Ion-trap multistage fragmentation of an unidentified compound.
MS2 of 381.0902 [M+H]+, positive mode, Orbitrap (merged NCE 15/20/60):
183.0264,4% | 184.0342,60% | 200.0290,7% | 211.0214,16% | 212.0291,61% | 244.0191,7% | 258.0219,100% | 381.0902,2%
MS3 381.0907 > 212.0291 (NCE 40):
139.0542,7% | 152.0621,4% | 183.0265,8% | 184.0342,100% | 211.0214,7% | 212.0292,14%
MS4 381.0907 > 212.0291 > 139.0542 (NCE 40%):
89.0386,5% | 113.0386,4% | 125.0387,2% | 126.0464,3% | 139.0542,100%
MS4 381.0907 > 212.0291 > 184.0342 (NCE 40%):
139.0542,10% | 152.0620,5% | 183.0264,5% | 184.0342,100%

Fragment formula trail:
C20H17N2O4S+ -(C7H9N2O3)-> C13H8OS+ -(CO)-> C12H8S+
- Identify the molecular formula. C20H16N2O4S
- So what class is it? Anilides
- Title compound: RN-18
- Please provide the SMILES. COc1ccccc1NC(=O)c1ccccc1Sc1ccc([N+](=O)[O-])cc1
